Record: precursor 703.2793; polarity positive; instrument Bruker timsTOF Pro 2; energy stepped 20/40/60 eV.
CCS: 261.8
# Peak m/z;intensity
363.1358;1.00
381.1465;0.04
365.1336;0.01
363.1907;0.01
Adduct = [2M+Na]+
Formula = C16H24N2O4S
